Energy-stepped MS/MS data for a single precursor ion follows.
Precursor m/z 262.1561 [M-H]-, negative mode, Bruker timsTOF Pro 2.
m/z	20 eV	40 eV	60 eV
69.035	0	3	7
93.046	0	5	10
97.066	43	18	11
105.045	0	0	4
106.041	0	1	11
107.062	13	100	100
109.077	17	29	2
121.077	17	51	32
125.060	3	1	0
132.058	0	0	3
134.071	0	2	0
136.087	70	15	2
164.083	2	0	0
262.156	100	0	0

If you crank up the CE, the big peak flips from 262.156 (C14H20N3O2-) to 107.062 (C6H7N2-).
FRAGMENTS	136.087 C7H10N3-; 121.077 C7H9N2-; 109.077 C6H9N2-; 107.062 C6H7N2-; 97.066 C6H9O-
FORMULA	C14H21N3O2
SMILES	Cc1cc(CNC(=O)C(C)(O)C2CCC2)nc(C)n1
